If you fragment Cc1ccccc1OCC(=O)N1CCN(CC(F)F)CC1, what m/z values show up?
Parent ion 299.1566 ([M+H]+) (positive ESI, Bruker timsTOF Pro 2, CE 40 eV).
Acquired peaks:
91.0545 999
92.0307 134
93.0700 171
94.0466 141
107.0543 137
108.0622 312
110.0839 213
120.0622 602
121.0651 615
149.0890 148
151.1046 237
163.1046 144
Collision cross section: 171.4
